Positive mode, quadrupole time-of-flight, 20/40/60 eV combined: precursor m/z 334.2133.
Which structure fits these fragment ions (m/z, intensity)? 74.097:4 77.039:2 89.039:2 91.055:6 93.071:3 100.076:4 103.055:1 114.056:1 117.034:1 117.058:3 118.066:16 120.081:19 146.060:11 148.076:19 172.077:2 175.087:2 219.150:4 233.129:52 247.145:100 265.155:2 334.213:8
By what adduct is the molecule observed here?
[M+H]+
Elemental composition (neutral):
C18H27N3O3
Q: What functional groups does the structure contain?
amide; aniline nitrogen; benzene ring; morpholine
Which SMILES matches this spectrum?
CCN(CC)C(=O)CNc1cc(C(=O)N2CCOCC2)ccc1C
